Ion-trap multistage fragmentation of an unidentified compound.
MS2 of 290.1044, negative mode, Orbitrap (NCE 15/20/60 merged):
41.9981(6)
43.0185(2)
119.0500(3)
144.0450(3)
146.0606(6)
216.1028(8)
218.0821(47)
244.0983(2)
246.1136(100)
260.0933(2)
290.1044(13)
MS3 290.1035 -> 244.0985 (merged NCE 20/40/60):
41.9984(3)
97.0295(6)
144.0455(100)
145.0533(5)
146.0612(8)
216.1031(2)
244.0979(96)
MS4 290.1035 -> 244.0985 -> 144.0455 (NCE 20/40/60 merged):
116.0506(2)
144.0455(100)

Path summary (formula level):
C15H16NO5- -(CH2O2)-> C14H14NO3- -(C5H8O2)-> C9H6NO-
{"adduct": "[M-H]-", "formula": "C15H17NO5", "name": "2-(2,3-dihydro-1-benzofuran-5-yl)-2-{[(2S)-oxolan-2-yl]formamido}acetic acid", "smiles": "O=C(NC(C(=O)O)c1ccc2c(c1)CCO2)C1CCCO1"}
